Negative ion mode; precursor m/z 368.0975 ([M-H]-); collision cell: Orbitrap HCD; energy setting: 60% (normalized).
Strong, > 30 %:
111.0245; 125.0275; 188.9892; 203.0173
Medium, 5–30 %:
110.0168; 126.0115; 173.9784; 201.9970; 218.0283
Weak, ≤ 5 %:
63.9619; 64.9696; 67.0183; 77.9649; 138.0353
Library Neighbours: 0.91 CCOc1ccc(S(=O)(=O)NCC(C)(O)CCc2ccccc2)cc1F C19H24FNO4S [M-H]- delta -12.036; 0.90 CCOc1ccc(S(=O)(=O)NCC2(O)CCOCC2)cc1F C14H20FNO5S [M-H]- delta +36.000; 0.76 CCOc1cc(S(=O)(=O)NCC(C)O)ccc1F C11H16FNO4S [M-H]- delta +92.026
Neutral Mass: 369.1046
Candidate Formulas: C17H20FNO5S (+0.4 ppm), C13H25ClN3O3PS (+1.4 ppm), C14H18F3NO7 (+3.4 ppm); 55 CHNOPSFCl formulas within 5 ppm
Formula: C17H20FNO5S
Fragments: 77.9649 NO2S-, 67.0183 C4H3O-, 64.9696 HO2S-
Groups: alcohol; sulfonamide; benzene ring; furan; aryl fluoride
Smiles: CCOc1ccc(S(=O)(=O)NCC(O)(c2ccco2)C2CC2)cc1F
